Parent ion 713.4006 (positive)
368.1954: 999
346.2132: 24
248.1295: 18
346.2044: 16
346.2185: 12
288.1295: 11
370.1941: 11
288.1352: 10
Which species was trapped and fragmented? [2M+Na]+. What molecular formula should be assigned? C19H27N3O3. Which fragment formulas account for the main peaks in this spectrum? 368.1954 C19H27N3NaO3+. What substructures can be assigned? amide, pyridine, piperidine. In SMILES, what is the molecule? CC(C)C(=O)Nc1cc(C(=O)N2CCC(C3CCCO3)CC2)ccn1. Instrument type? Bruker timsTOF Pro 2. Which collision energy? 40 eV. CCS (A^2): 272.8.
